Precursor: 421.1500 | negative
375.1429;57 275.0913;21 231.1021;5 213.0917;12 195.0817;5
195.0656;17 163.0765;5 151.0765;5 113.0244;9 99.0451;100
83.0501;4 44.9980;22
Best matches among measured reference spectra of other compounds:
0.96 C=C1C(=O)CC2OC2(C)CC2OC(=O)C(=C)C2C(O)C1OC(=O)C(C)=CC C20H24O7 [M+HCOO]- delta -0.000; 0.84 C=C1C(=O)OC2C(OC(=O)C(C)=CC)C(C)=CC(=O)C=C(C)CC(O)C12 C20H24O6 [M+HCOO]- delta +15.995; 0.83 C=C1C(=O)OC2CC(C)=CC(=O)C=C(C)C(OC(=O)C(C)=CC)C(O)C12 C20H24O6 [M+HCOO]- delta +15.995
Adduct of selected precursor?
[M+HCOO]-
Formula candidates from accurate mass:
C20H24O7 (-1.1 ppm), C16H21ClN8O (-2.4 ppm), C13H30ClFN4OS2 (-4.2 ppm); 55 CHNOPSFCl formulas within 5 ppm
Anyone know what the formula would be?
C20H24O7
Which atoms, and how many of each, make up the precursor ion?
C21H25O9-
Instrument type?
Orbitrap ID-X
Collision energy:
stepped or merged NCE 15/20/60
